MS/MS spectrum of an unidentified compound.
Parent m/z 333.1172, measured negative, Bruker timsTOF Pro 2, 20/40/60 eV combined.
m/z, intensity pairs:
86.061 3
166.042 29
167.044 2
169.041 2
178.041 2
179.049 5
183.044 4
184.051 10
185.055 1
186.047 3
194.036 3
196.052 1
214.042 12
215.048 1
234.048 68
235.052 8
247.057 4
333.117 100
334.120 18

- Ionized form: [M-H]-
- What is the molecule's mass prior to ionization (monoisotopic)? 334.1241
- What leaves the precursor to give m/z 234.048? C5H9NO
- What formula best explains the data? C16H16F2N4O2
- Substructure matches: amide, aniline nitrogen, nitrile, benzene ring, pyridine
- Any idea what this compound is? 3-{[3-cyano-6-(difluoromethoxy)quinolin-4-yl]amino}-N,N-dimethylpropanamide
- SMILES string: c1nc2ccc(OC(F)F)cc2c(NCCC(=O)N(C)C)c1C#N
